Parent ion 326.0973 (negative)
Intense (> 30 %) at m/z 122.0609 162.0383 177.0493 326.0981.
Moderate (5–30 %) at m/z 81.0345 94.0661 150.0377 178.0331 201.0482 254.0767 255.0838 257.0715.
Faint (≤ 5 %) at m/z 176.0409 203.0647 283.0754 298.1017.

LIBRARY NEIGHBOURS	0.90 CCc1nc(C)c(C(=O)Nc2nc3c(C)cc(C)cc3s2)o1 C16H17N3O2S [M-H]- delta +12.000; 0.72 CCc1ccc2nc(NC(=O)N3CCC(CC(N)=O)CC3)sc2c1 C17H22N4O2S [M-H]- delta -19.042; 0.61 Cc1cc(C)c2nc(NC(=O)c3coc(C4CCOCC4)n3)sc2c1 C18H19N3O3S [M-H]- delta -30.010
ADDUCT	[M-H]-
NEUTRAL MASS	327.1041
FORMULA	C17H17N3O2S
NEUTRAL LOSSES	CO (carbon monoxide) to 298.1017
RDBE	11
SMILES	Cc1cc(C)c2nc(NC(=O)c3oc(C4CC4)nc3C)sc2c1
INSTRUMENT	Bruker timsTOF Pro 2
COLLISION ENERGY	40 eV
CCS	187.8
